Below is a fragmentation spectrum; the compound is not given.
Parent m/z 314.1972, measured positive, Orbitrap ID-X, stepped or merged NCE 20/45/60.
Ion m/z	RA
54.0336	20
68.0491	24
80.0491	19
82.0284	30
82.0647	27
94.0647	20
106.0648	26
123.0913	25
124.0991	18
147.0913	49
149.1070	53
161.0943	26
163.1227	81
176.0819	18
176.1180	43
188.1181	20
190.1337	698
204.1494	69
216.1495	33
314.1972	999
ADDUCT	[M+H]+
FORMULA	C17H23N5O
GROUPS	tertiary amine, aniline nitrogen, piperazine, pyrimidine
NAME	2-cyclopropyl-4,5-dimethyl-6-{4-[(1,3-oxazol-4-yl)methyl]piperazin-1-yl}pyrimidine
SMILES	n1cocc1CN1CCN(c2nc(C3CC3)nc(C)c2C)CC1
